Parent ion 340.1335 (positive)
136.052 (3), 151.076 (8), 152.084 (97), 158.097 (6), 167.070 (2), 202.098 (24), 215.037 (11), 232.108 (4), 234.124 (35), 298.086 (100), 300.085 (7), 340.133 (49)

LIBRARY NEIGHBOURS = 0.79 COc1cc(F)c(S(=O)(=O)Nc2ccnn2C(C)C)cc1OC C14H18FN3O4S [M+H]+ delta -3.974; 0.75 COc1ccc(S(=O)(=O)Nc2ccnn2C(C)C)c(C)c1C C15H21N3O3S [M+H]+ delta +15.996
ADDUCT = [M+H]+
FORMULA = C15H21N3O4S
FRAGMENTS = 298.086 C12H16N3O4S+; 215.037 C9H11O4S+; 151.076 C9H11O2+
NEUTRAL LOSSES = C3H6 (propene) to 298.086
SMILES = COc1cc(C)c(S(=O)(=O)Nc2ccnn2C(C)C)cc1OC
INSTRUMENT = Bruker timsTOF Pro 2
COLLISION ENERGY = 20 eV
CCS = 179.8
